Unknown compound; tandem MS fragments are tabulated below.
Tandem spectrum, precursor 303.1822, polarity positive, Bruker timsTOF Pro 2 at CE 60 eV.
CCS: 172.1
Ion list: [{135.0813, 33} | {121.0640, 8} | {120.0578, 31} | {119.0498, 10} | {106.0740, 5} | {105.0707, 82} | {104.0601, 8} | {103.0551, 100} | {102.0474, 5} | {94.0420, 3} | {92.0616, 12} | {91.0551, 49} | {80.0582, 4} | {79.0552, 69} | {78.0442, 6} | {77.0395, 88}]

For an [M+H]+ ion, the uncharged species has mass 303.1822 - 1.0073 = 302.1749 Da.
10 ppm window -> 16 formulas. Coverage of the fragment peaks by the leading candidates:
C9H22N10S -0.1 ppm, 78%
C16H22N4O2 +2.1 ppm, 94%
C9H19FN10O +7.2 ppm, 93%
Assigned: C16H22N4O2; ppm error +2.1; rings + double bonds 8.
Fragment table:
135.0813 C9H11O+, loss of C7H12N4O
120.0578 C6H6N3+, loss of C10H17NO2
119.0498 C8H7O+, loss of C8H16N4O
105.0707 C8H9+, loss of C8H14N4O2
103.0551 C8H7+, loss of C8H16N4O2
102.0474 C8H6+, loss of C8H17N4O2
91.0551 C7H7+, loss of C9H16N4O2; benzyl/tropylium
79.0552 C6H7+, loss of C10H16N4O2
77.0395 C6H5+, loss of C10H18N4O2; phenyl
Give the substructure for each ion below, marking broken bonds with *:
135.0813 *CCc1ccc(OC)cc1
120.0578 *CCn1nnc(*)c1CC
119.0498 *Cc1ccc(OC)cc1
105.0707 *CCc1ccc(*)cc1
These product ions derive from CCC(=O)Nc1nnn(CCc2ccc(OC)cc2)c1CC, molecular formula C16H22N4O2.
